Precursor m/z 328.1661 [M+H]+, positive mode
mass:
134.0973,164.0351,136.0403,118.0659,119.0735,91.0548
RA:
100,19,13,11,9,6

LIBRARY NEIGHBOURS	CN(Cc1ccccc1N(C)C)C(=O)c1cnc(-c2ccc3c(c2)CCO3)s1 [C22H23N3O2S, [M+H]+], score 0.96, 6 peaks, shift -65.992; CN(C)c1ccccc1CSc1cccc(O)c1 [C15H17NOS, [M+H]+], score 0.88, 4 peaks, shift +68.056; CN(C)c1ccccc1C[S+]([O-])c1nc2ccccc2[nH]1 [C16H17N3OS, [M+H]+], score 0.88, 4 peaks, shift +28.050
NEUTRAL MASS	327.1583
CANDIDATE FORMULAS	C13H24F3N3OS (-1.2 ppm), C18H21N3O3 (+1.6 ppm), C17H26ClNO3 (-4.0 ppm), C13H30ClN3S2 (+5.7 ppm), C14H27ClFNO4 (-7.5 ppm); 36 CHNOPSFCl formulas within 10 ppm
FORMULA	C18H21N3O3
FRAGMENTS	164.0351 C8H6NO3+, 136.0403 C7H6NO2+, 134.0973 C9H12N+
SMILES	Cc1ncc(C(=O)O)cc1C(=O)N(C)Cc1ccccc1N(C)C
INSTRUMENT	Bruker timsTOF Pro 2
COLLISION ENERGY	40 eV
CCS	178.7
